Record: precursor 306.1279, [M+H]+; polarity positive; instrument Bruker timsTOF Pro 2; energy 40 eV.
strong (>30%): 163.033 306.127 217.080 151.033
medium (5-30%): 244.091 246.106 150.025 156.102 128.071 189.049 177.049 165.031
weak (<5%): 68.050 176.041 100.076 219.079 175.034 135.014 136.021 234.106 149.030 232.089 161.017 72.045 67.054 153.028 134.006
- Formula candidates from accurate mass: C7H21ClFN7OS (+1.8 ppm), C15H19N3O2S (+2.7 ppm), C9H22Cl2FN5O (+6.8 ppm), C8H16FN9OS (+7.8 ppm), C7H18ClF2N7O2 (+9.1 ppm); 40 CHNOPSFCl formulas within 10 ppm
- From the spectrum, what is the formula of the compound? C15H19N3O2S
- What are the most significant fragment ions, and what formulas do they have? 246.106 C13H16N3S+; 244.091 C13H14N3S+; 217.080 C12H13N2S+; 163.033 C8H7N2S+; 156.102 C8H14NO2+; 151.033 C7H7N2S+; 150.025 C7H6N2S+; 128.071 C6H10NO2+
- Suggested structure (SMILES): C1(Nc2ccnc3ccsc23)CCN(C(=O)COC)CC1
